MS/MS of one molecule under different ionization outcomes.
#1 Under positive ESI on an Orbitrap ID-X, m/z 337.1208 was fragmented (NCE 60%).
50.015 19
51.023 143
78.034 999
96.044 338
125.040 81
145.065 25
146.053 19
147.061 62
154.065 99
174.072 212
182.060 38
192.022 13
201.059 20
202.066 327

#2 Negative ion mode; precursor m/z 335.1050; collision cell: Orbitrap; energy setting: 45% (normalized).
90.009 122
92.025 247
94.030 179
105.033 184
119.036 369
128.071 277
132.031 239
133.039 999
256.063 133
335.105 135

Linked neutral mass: 336.1135 from 337.1208 as [M+H]+, 336.1123 from 335.1050 as [M-H]-
Which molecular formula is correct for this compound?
C17H13FN6O
Top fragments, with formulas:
from the [M+H]+ precursor, 202.066 C12H9FNO+; 174.072 C11H9FN+; 154.065 C11H8N+; 96.044 C5H6NO+; 78.034 C5H4N+
Molecular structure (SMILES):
Fc1cc(CNc2ncnc3[nH]ncc23)ccc1Oc1cccnc1
